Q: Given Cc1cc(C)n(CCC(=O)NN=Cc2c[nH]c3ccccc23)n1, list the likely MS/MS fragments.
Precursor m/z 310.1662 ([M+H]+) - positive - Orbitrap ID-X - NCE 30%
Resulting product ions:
[
55.018 <3%>
97.076 <14%>
143.060 <30%>
151.087 <32%>
160.087 <16%>
214.097 <100%>
]
